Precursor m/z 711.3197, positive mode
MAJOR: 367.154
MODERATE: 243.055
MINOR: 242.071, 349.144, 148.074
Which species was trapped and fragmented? [2M+Na]+. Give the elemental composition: C18H21FN4O2. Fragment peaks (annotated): 367.154 C18H21FN4NaO2+. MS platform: Bruker timsTOF Pro 2. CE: 60 eV. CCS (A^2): 270.8.
